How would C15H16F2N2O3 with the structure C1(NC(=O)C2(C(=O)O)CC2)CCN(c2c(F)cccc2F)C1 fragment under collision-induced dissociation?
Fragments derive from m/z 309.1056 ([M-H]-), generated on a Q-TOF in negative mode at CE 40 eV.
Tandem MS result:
5-30%: 177.082 [C10H10FN2-], 149.052 [C8H6FN2-], 135.036, 128.031 [C6H4F2N-], 97.066, 84.045 [C4H6NO-]. above 30% of base peak: 124.076 [C7H10NO-], 83.050 [C5H7O-].
Ion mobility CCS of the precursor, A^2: 176.7
